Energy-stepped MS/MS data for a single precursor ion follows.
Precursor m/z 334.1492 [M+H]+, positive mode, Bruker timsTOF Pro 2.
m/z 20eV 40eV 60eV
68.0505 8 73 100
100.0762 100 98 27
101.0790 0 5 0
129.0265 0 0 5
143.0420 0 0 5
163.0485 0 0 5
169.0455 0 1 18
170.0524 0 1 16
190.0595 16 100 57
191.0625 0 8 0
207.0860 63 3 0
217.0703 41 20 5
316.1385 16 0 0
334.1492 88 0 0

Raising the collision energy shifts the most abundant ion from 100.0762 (C5H10NO+) to 68.0505 (C4H6N+).
fragments	316.1385 C13H17F3N5O+, 217.0703 C8H8F3N4+, 207.0860 C7H10F3N4+, 190.0595 C7H7F3N3+, 170.0524 C7H6F2N3+, 100.0762 C5H10NO+, 68.0505 C4H6N+
formula	C13H18F3N5O2
smiles	COC1CNC(C(=O)NCCNc2nccc(C(F)(F)F)n2)C1
name	(2S,4S)-4-methoxy-N-(2-{[4-(trifluoromethyl)pyrimidin-2-yl]amino}ethyl)pyrrolidine-2-carboxamide
